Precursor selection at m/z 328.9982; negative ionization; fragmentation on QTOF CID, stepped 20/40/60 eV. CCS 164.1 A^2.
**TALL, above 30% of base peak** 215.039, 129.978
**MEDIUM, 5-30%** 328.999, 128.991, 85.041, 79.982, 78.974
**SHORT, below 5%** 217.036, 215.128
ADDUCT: [M-H]-
NEUTRAL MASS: 330.0053
CANDIDATE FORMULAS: C10H10ClF3N2O3S (+0.6 ppm), C15H7ClF4O2 (-4.8 ppm), C8H3F5N4O5 (+9.4 ppm), C7H14ClF3N2O3S2 (-9.6 ppm); 112 CHNOPSFCl formulas within 10 ppm
FORMULA: C10H10ClF3N2O3S
SMILES: O=C(NCCNS(=O)(=O)C(F)F)c1cccc(F)c1Cl
NAME: 2-chloro-N-[2-(difluoromethanesulfonamido)ethyl]-3-fluorobenzamide
